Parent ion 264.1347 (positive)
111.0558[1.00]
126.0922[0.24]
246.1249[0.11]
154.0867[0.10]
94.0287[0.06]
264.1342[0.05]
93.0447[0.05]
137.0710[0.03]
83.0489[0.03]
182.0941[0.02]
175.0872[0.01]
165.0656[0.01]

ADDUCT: [M+H]+
NEUTRAL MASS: 263.1270
CANDIDATE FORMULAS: C13H17N3O3 (+1.6 ppm), C11H22NO4P (-4.6 ppm), C13H20ClF2N (+8.3 ppm); 11 CHNOPSFCl formulas within 10 ppm
FORMULA: C13H17N3O3
FRAGMENTS: 246.1249 C13H16N3O2+, 154.0867 C8H12NO2+, 137.0710 C7H9N2O+, 126.0922 C7H12NO+, 111.0558 C5H7N2O+, 94.0287 C5H4NO+, 93.0447 C5H5N2+, 83.0489 C5H7O+
SMILES: CC(NC(=O)C1CCC1)C(=O)Nc1ncccc1O
INSTRUMENT: Bruker timsTOF Pro 2
COLLISION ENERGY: 20/40/60 eV combined
CCS: 160.8
